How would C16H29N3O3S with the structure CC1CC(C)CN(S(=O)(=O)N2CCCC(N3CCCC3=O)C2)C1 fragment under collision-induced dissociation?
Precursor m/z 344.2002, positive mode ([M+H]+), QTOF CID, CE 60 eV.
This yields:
dominant: 82.065	84.081	138.092	167.118 | intermediate: 67.042	67.055	68.050	69.034	70.065	80.050	84.044	86.060	93.070	95.086	98.060	99.091	110.096	112.112	120.081	151.124
CCS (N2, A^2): 177.8
